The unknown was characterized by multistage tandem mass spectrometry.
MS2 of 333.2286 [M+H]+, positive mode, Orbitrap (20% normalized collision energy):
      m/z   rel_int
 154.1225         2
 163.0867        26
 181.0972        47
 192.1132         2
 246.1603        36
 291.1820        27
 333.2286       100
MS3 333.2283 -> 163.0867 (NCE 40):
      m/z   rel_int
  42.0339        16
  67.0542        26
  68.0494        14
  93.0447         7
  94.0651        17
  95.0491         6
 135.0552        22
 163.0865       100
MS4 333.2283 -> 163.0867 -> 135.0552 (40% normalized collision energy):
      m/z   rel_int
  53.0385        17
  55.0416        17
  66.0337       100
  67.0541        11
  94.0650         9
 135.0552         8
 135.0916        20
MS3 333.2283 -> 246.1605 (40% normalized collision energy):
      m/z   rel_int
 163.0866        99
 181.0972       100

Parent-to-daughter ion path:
C18H29N4O2+ -(C9H18N2O)-> C9H11N2O+ -(C2H4)-> C7H7N2O+
C18H29N4O2+ -(C4H9NO)-> C14H20N3O+
1. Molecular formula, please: C18H28N4O2
2. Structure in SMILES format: CC1CN(C(=O)c2nn(C)c3c2CCCC3)CC1N1CCOCC1
